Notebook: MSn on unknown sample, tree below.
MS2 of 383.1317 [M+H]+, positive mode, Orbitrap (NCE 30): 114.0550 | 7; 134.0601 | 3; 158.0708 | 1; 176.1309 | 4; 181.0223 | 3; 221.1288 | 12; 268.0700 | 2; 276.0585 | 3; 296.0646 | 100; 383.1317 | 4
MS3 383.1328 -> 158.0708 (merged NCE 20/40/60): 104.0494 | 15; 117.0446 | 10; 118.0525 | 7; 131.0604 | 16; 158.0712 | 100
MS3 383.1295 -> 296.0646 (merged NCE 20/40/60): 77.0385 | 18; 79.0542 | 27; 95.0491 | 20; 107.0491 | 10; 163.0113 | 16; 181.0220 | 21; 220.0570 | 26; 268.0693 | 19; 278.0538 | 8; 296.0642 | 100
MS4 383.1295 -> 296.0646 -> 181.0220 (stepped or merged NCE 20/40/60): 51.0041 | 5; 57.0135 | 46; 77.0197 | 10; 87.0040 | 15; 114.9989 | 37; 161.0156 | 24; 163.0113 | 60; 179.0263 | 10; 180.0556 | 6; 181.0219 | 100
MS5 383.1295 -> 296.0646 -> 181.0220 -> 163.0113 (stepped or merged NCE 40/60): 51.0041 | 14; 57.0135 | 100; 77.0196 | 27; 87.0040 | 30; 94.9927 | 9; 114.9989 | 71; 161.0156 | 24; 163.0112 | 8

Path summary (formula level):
C17H18F3N4O3+ -(C4H9NO)-> C13H9F3N3O2+
{"formula": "C17H17F3N4O3", "smiles": "Cc1c(NC(=O)c2cc(C(F)(F)F)[nH]n2)cccc1C(=O)N1CCOCC1"}
